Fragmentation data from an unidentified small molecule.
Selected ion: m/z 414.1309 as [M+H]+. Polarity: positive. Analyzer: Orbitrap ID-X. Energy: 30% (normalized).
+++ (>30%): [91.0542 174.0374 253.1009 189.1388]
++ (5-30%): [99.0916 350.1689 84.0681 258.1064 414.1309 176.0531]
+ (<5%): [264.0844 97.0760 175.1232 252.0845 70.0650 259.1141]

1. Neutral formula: C21H23N3O2S2
2. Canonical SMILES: O=S(=O)(Cc1ccccc1)N1CCN(Cc2nc(-c3ccccc3)cs2)CC1
